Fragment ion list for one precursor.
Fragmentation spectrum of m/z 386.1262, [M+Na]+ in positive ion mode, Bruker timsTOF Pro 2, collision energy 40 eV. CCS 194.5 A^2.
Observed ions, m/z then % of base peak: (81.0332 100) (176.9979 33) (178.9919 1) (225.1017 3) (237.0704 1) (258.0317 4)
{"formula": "C16H21N5O3S", "name": "1-cyclopentyl-3-[2-({4-[(furan-2-yl)methyl]-4H-1,2,4-triazol-3-yl}sulfanyl)propanoyl]urea", "smiles": "CC(Sc1nncn1Cc1ccco1)C(=O)NC(=O)NC1CCCC1"}
